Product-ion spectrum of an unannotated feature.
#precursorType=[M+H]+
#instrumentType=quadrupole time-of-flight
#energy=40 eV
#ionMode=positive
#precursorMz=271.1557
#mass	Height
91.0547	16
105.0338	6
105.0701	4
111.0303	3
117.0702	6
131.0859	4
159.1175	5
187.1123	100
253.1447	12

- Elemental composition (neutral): C15H18N4O
- Structure, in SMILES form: O=C(Nc1nnc[nH]1)c1ccc(C2CCCCC2)cc1
- Give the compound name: 4-cyclohexyl-N-(4H-1,2,4-triazol-3-yl)benzamide
